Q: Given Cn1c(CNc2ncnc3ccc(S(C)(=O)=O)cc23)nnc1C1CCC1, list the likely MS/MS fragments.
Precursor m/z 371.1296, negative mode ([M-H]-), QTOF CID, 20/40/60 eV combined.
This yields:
ABUNDANT | 343.0977 371.1286
LESS ABUNDANT | 264.1124 292.1433
LOW ABUNDANCE | 220.0211 249.0886 295.0406 313.0536
CCS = 199.4
